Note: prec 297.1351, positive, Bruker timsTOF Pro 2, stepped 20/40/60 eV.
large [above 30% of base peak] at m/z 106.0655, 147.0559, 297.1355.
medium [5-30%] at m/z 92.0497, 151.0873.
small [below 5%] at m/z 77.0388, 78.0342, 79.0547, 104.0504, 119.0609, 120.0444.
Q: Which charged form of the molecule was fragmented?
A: [M+H]+
Q: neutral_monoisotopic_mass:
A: 296.1273
Q: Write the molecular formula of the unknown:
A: C16H16N4O2
Q: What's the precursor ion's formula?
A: C16H17N4O2+
Q: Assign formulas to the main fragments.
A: 151.0873 C8H11N2O+; 147.0559 C8H7N2O+; 106.0655 C7H8N+
Q: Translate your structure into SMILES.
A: O=C(CCc1ccncc1)NCc1ccc2[nH]c(=O)[nH]c2c1
